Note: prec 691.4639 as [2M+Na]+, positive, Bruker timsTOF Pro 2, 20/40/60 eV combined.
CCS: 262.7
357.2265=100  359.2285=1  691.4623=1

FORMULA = C18H30N4O2
FRAGMENTS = 357.2265 C18H30N4NaO2+
